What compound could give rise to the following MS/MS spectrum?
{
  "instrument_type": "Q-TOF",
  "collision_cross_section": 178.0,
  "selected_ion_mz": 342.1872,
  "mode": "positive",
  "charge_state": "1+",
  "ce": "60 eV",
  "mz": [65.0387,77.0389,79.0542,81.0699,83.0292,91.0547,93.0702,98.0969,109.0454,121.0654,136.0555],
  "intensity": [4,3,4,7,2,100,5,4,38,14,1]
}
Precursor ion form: [M+H]+. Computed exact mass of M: 341.1791. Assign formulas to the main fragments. 109.0454 C7H6F+; 93.0702 C7H9+; 91.0547 C7H7+; 81.0699 C6H9+; 65.0387 C5H5+. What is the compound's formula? C21H24FNO2. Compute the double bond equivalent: 10. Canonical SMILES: COc1ccccc1C1(CNC(=O)Cc2ccc(F)cc2)CCCC1.
